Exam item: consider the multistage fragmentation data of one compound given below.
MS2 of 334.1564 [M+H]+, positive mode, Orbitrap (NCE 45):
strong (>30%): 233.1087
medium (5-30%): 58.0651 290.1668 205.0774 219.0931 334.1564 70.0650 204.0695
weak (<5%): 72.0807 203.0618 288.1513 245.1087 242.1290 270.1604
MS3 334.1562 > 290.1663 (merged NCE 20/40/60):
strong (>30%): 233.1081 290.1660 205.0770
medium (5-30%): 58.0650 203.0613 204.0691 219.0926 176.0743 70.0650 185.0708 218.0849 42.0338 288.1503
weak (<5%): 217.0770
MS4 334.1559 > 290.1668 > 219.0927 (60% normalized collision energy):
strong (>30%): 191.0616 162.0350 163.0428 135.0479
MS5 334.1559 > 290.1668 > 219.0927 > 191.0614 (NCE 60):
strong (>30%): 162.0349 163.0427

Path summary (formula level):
C17H21FN3O3+ -(CO2)-> C16H21FN3O+ -(C4H9N)-> C12H12FN2O+ -(C2H4)-> C10H8FN2O+
{"formula": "C17H20FN3O3", "class": "Quinoline carboxylic acids", "name": "Pefloxacin", "smiles": "CCn1cc(C(=O)O)c(=O)c2cc(F)c(N3CCN(C)CC3)cc21"}
